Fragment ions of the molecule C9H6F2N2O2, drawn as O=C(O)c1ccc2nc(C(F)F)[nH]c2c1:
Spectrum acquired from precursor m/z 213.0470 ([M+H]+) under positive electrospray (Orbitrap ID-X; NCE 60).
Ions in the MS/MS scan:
81.0335 ... 12
83.0291 ... 15
90.0338 ... 59
92.0495 ... 16
117.0448 ... 10 C7H5N2+
119.0605 ... 41 C7H7N2+
120.0444 ... 14
127.0291 ... 11 C8H3N2+
129.0448 ... 59 C8H5N2+
130.0400 ... 26
145.0398 ... 24 C8H5N2O+
146.0237 ... 17 C8H4NO2+
147.0554 ... 12 C8H7N2O+
149.0511 ... 33 C8H6FN2+
163.0504 ... 19 C8H7N2O2+
165.0461 ... 10 C8H6FN2O+
167.0418 ... 13 C8H5F2N2+
173.0348 ... 100 C9H5N2O2+
193.0409 ... 53 C9H6FN2O2+
